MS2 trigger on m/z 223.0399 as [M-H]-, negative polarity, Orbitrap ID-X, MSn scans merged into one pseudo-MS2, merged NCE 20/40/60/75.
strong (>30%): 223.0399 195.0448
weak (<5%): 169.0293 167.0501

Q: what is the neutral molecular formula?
C14H8O3
Top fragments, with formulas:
195.0448 C13H7O2-
What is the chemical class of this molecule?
Benzenoids > Anthracenes
Pathway/superclass/class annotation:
Polyketides; Polycyclic aromatic polyketides
Q: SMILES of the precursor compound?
O=C1c2ccccc2C(=O)c2c(O)cccc21
Record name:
1-HYDROXYANTHRAQUINONE
Which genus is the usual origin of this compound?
Morinda
